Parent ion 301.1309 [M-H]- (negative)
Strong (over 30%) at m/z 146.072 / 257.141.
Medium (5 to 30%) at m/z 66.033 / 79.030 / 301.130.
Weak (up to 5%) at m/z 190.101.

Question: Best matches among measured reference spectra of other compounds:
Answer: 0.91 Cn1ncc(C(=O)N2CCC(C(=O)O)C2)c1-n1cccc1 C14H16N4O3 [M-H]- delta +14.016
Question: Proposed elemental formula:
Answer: C15H18N4O3
Question: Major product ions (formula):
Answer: 257.141 C14H17N4O-; 146.072 C8H8N3-; 79.030 C4H3N2-
Question: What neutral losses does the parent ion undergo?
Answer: CO2 (carbon dioxide) to 257.141
Question: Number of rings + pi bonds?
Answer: 9
Question: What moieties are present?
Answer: carboxylic acid; amide; pyrrolidine; pyrazole
Question: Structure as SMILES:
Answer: Cn1ncc(C(=O)N2CCCC2CC(=O)O)c1-n1cccc1
Question: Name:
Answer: 2-{1-[1-methyl-5-(1H-pyrrol-1-yl)-1H-pyrazole-4-carbonyl]pyrrolidin-2-yl}acetic acid
Question: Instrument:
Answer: Bruker timsTOF Pro 2
Question: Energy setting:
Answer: stepped 20/40/60 eV
Question: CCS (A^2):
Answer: 175.5
